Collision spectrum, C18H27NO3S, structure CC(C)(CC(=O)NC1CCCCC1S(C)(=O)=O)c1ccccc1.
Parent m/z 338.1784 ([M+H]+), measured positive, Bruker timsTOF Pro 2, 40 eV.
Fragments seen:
idx	MZ	relative abundance	label
1	79.055	2	C6H7+
2	81.001	5	CH5O2S+
3	81.071	17	C6H9+
4	91.055	31
5	98.097	10	C6H12N+
6	119.086	100	C9H11+
7	178.090	61	C7H16NO2S+
Collision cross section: 172.3
